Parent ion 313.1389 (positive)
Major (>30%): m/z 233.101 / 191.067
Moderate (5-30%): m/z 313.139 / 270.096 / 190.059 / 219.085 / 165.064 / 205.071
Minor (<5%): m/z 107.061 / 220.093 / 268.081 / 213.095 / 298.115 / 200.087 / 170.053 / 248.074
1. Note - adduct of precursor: [M+H]+
2. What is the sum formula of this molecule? C13H15F3N6
3. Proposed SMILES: c1ccnc(CN(C)c2nc(N(C)C)cc(C(F)(F)F)n2)n1
4. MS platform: Bruker timsTOF Pro 2
5. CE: 40 eV
6. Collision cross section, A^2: 162.8
